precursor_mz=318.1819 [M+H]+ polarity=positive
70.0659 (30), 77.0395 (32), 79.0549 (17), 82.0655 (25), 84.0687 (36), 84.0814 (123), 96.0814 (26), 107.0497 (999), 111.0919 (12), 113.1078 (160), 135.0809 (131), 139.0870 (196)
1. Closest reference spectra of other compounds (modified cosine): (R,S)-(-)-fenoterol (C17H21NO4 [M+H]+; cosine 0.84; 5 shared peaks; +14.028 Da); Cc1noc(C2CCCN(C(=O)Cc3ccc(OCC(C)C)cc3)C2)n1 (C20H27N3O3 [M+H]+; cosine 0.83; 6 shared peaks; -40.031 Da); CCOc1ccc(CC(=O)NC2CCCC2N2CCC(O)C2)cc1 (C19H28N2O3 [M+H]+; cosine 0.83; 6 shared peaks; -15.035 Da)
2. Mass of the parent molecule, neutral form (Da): 317.1739
3. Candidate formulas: C17H23N3O3 (+2.2 ppm), C11H25F2N3O5 (-5.1 ppm), C15H20FN7 (-5.7 ppm), C15H22F3N3O (+9.9 ppm); 22 CHNOPSFCl formulas within 10 ppm
4. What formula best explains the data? C17H23N3O3
5. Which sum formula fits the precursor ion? C17H24N3O3+
6. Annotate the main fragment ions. 139.0870 C7H11N2O+, 135.0809 C9H11O+, 113.1078 C6H13N2+, 107.0497 C7H7O+, 84.0814 C5H10N+, 84.0687 C4H8N2+, 77.0395 C6H5+
7. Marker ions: 107.0497 = hydroxybenzyl; 77.0395 = phenyl
8. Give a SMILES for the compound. CC(Cc1ccc(O)cc1)NC(=O)N1CCN(C2CC2)C(=O)C1
9. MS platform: Bruker timsTOF Pro 2
10. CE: 40 eV
11. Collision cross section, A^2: 176.6
